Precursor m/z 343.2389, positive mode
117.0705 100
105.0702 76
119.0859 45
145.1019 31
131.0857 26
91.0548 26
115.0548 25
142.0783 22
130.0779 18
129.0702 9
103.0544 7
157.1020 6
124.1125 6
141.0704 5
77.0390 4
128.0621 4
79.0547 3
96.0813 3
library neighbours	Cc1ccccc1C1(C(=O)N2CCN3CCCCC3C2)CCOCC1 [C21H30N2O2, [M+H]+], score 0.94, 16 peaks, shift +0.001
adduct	[M+H]+
candidate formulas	C21H30N2O2 (+2.6 ppm), C16H31ClN6 (+5.1 ppm), C10H30N8O5 (-6.7 ppm), C16H28F2N6 (-8.0 ppm); 21 CHNOPSFCl formulas within 10 ppm
formula	C21H30N2O2
name	N-(1-cyclopropylpiperidin-4-yl)-4-(4-methylphenyl)oxane-4-carboxamide
smiles	N(C(=O)C1(c2ccc(C)cc2)CCOCC1)C1CCN(C2CC2)CC1
instrument	Bruker timsTOF Pro 2
collision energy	60 eV
ccs	187.0
